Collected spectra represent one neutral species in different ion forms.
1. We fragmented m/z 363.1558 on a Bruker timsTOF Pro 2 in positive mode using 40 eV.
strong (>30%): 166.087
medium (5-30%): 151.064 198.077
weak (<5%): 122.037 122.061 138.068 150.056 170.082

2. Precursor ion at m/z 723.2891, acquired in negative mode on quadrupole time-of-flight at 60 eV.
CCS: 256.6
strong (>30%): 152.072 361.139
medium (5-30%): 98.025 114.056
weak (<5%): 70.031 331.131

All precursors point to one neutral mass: 362.1485 from 363.1558 as [M+H]+; 362.1482 from 723.2891 as [2M-H]-.
{"formula": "C18H22N2O6", "fragments": "from the [2M-H]- precursor, 361.139 C18H21N2O6-; 152.072 C8H10NO2-; 114.056 C5H8NO2-; 98.025 C4H4NO2-", "smiles": "COc1ccc(N2CC(C(=O)N3CCC(C(=O)O)C3)CC2=O)cc1OC", "name": "1-[1-(3,4-dimethoxyphenyl)-5-oxopyrrolidine-3-carbonyl]pyrrolidine-3-carboxylic acid"}
